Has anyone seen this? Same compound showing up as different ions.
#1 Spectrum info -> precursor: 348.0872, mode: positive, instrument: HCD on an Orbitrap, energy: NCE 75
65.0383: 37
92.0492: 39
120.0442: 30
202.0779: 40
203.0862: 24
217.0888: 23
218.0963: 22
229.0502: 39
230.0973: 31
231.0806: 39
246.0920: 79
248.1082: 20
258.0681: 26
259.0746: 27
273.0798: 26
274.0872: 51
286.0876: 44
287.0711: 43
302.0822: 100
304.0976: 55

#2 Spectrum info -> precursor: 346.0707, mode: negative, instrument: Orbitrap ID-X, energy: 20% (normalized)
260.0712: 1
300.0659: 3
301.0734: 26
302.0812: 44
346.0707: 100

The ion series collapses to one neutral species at 347.0799 from 348.0872 as [M+H]+; 347.0780 from 346.0707 as [M-H]-.
- Candidate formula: C20H13NO5
- What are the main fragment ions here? from the [M-H]- precursor, 302.0812 C19H12NO3-, 301.0734 C19H11NO3-
- Compound: 6-Aminofluorescein
- Output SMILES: Nc1ccc2c(c1)C1(OC2=O)c2ccc(O)cc2Oc2cc(O)ccc21
